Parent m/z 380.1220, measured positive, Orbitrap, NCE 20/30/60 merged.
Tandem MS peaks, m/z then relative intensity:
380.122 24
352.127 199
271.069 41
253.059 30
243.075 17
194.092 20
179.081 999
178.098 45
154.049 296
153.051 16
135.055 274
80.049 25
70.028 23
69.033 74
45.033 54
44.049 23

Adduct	[M+H]+
Formula	C18H16F3N3O3
Smiles	c1cc(C(F)(F)F)ccc1C1C(=O)NCCN1C(=O)c1cc(C2CC2)on1
